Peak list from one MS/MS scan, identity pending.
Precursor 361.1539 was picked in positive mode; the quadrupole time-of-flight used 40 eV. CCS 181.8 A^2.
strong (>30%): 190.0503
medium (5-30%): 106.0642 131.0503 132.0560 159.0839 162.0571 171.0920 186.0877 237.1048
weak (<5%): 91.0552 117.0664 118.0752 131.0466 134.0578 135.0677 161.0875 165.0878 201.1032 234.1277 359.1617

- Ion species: [M+Na]+
- Neutral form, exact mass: 338.1630
- Which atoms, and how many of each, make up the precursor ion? C20H22N2NaO3+
- Which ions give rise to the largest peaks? 190.0503 C10H8NO3+; 162.0571 C9H8NO2+; 131.0503 C9H7O+
- Fragment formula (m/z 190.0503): C10H8NO3+
- Which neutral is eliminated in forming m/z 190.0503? C10H14NNa
- Marker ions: 91.0552 = benzyl/tropylium
- State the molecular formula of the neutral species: C20H22N2O3
- how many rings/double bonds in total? 11
- Moieties: amide; methoxy; nitrile; benzene ring
- Molecular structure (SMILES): C(CC(=O)NC(C)c1cc(OC)ccc1OC)c1ccc(C#N)cc1
